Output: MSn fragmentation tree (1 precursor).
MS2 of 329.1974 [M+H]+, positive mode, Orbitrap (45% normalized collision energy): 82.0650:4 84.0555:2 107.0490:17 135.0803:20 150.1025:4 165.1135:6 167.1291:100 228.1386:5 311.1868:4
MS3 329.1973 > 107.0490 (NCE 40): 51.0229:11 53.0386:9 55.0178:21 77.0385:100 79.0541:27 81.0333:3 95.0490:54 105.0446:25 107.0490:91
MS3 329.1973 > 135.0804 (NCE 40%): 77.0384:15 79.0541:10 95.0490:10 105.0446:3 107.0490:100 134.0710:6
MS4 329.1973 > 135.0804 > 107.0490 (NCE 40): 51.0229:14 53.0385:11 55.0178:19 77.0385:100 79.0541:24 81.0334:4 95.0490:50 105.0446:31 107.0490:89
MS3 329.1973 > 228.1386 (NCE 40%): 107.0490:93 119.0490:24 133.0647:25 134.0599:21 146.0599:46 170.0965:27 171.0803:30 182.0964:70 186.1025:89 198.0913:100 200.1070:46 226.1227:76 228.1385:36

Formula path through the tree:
C18H25N4O2+ -(C11H18N4O)-> C7H7O+
C18H25N4O2+ -(C9H14N4O)-> C9H11O+ -(C2H4)-> C7H7O+
C18H25N4O2+ -(C3H7N3O)-> C15H18NO+
FORMULA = C18H24N4O2
NAME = 2-(4-ETHOXYPHENYL)-1-[4-(4-METHYL-4H-1,2,4-TRIAZOL-3-YL)PIPERIDIN-1-YL]ETHAN-1-ONE
SMILES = CCOc1ccc(CC(=O)N2CCC(c3nncn3C)CC2)cc1
